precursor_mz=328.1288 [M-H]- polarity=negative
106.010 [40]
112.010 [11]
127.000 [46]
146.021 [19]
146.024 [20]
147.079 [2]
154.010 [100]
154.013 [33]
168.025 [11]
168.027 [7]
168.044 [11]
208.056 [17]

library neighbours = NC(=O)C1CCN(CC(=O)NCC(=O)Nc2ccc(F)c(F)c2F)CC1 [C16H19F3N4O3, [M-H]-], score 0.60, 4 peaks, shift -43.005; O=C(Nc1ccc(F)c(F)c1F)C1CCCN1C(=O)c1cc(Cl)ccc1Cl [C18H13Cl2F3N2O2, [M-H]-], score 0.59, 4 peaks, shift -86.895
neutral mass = 329.1351
formula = C15H18F3N3O2
fragments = 146.021 C6H3F3N-; 106.010 C6HFN-
smiles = CN(C)C(=O)N1CCC(C(=O)Nc2cc(F)c(F)cc2F)CC1
name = N1,N1-dimethyl-N4-(2,4,5-trifluorophenyl)piperidine-1,4-dicarboxamide
instrument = Bruker timsTOF Pro 2
collision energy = 60 eV
ccs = 177.7
